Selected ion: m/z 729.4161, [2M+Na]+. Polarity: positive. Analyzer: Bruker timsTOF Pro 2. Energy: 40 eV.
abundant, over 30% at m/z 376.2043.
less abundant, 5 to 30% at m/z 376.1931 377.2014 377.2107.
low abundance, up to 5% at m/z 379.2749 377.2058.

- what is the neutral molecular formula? C18H31N3O2S
